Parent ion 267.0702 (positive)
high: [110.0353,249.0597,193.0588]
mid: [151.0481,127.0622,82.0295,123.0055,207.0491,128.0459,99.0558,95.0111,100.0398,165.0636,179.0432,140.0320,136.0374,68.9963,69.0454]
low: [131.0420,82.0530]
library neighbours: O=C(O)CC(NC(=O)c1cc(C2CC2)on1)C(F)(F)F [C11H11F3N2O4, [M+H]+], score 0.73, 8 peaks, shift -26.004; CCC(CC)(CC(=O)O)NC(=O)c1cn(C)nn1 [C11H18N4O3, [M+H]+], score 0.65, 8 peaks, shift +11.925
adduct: [M+H]+
formula: C8H9F3N4O3
smiles: Cn1cc(C(=O)NC(CC(=O)O)C(F)(F)F)nn1
instrument: Bruker timsTOF Pro 2
collision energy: stepped 20/40/60 eV
ccs: 151.7
